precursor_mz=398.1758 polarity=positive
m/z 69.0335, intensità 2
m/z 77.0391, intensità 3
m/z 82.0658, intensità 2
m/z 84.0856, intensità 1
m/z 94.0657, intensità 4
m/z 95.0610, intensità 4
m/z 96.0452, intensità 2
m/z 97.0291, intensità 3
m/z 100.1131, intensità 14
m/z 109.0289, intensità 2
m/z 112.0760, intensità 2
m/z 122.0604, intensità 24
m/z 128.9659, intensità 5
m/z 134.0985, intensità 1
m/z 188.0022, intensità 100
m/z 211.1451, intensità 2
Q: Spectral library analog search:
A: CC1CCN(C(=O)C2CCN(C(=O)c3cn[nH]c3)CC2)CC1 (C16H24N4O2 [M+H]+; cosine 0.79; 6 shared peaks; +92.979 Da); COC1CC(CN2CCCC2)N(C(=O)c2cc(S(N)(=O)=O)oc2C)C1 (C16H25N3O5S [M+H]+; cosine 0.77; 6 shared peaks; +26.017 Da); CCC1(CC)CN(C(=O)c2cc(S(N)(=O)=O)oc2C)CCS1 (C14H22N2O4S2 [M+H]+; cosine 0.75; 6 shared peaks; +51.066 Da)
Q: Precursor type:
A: [M+H]+
Q: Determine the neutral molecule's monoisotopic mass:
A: 397.1671
Q: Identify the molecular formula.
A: C18H27N3O5S
Q: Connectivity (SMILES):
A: C1CN(C(=O)c2cc(S(N)(=O)=O)oc2C)CCC1C(=O)N1CCCC(C)C1
Q: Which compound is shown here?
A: 5-methyl-4-[4-(3-methylpiperidine-1-carbonyl)piperidine-1-carbonyl]furan-2-sulfonamide
Q: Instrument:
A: Bruker timsTOF Pro 2
Q: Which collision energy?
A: 60 eV
